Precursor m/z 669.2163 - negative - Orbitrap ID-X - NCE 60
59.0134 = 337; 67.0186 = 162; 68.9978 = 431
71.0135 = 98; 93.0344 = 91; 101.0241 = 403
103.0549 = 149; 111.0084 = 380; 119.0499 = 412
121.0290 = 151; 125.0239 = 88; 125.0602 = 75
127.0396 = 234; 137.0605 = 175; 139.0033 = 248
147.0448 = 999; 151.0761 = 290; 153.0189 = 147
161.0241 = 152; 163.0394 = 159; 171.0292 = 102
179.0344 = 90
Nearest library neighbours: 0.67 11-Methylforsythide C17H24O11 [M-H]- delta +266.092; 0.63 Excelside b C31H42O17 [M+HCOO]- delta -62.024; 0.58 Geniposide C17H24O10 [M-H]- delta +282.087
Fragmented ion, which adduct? [M-H]-
From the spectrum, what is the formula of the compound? C34H38O14
Which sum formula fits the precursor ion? C34H37O14-
What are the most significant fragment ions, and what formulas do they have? 151.0761 C9H11O2-, 147.0448 C9H7O2-, 139.0033 C6H3O4-, 119.0499 C8H7O-, 111.0084 C5H3O3-, 101.0241 C4H5O3-, 68.9978 C3HO2-, 59.0134 C2H3O2-
What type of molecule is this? Prenol lipids / Terpene glycosides
Annotated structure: COC(=O)C1=COC(OC2OC(CO)C(O)C(O)C2O)C(=CCOC(=O)C=Cc2ccccc2)C1CC(=O)OCCc1ccc(O)cc1
